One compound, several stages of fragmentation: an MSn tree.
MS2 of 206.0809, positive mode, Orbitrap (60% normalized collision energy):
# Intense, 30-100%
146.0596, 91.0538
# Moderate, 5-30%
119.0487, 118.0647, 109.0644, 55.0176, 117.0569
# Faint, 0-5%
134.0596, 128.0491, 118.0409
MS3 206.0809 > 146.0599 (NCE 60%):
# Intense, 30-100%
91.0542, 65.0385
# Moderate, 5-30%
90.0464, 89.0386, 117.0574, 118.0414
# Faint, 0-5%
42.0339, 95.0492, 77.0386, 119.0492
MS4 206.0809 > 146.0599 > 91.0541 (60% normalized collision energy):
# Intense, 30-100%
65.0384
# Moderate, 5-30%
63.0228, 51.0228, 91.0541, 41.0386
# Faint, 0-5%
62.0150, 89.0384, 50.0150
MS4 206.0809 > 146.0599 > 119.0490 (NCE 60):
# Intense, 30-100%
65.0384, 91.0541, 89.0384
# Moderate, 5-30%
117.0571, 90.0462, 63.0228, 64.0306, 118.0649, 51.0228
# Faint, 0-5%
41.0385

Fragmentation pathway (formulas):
C11H12NO3+ -(C2H4O2)-> C9H8NO+ -(C2HNO)-> C7H7+
C11H12NO3+ -(C2H4O2)-> C9H8NO+ -(CHN)-> C8H7O+
1. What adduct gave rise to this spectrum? [M+H]+
2. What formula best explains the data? C11H11NO3
3. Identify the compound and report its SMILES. O=C(O)CCN1Cc2ccccc2C1=O
